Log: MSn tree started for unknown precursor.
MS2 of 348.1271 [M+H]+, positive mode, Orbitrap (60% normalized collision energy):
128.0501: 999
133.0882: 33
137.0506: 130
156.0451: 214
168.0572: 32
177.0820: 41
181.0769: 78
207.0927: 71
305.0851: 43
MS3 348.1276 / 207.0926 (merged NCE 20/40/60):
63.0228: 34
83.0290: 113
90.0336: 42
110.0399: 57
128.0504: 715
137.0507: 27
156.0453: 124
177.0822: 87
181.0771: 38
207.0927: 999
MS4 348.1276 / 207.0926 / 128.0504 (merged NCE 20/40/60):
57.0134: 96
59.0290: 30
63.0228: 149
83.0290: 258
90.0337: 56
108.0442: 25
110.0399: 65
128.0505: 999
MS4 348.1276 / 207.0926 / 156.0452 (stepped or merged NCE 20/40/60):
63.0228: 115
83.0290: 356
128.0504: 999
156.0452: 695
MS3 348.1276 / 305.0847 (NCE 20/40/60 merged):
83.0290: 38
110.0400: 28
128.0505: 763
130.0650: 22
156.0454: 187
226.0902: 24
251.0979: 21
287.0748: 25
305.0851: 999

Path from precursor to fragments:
C18H20ClFN3O+, minus C7H8ClN gives C11H12FN2O+, minus CH6FN gives C10H6NO+
C18H20ClFN3O+, minus C2H5N gives C16H15ClFN2O+
Question: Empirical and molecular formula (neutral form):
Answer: C18H19ClFN3O
Question: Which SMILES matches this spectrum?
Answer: Cc1cc(C(=O)N2CCN(c3cc(Cl)ccc3C)CC2)ncc1F
